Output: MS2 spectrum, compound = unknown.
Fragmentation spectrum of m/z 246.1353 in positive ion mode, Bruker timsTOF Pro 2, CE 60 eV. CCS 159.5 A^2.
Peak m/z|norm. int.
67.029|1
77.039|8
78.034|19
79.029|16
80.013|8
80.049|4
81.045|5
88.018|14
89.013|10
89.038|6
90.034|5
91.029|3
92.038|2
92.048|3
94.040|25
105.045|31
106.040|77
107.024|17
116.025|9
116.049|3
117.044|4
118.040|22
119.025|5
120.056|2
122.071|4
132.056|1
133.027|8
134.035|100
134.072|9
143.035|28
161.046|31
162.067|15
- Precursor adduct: [M+H]+
- Which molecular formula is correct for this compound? C12H15N5O
- What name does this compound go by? N-cyclopropyl-1'-ethyl-1H,1'H-[3,4'-bipyrazole]-4-carboxamide
- Structure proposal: CCn1cc(-c2n[nH]cc2C(=O)NC2CC2)cn1
